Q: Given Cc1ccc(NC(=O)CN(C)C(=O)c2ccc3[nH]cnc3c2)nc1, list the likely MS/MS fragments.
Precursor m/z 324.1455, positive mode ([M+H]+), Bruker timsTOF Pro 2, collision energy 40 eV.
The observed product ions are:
strong (>30%): 145.040 [C8H5N2O+]
medium (5-30%): 117.045 [C7H5N2+] 216.077 [C11H10N3O2+]
weak (<5%): 109.076 [C6H9N2+] 235.098
